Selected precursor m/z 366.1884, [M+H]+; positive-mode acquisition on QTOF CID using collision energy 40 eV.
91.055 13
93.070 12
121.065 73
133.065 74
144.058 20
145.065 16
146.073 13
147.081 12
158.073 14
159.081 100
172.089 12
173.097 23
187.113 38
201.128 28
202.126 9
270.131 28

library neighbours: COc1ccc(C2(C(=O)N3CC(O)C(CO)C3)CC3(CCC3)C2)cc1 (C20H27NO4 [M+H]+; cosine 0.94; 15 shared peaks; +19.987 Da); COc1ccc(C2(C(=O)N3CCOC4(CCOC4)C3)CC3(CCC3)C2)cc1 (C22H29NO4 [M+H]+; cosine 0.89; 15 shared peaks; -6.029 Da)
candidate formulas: C20H25F2NO3 (+2.4 ppm), C14H28ClN5O4 (-5.1 ppm), C13H28FN7S2 (-5.6 ppm), C16H21F2N7O (+9.7 ppm), C20H31NOS2 (-9.8 ppm); 43 CHNOPSFCl formulas within 10 ppm
formula: C20H25F2NO3
fragments: 270.131 C14H18F2NO2+, 159.081 C11H11O+, 147.081 C10H11O+, 146.073 C10H10O+, 145.065 C10H9O+, 133.065 C9H9O+, 121.065 C8H9O+, 91.055 C7H7+
smiles: COc1ccc(C2(C(=O)N3CCC(OC(F)F)C3)CC3(CCC3)C2)cc1
name: (3S)-3-(difluoromethoxy)-1-[2-(4-methoxyphenyl)spiro[3.3]heptane-2-carbonyl]pyrrolidine
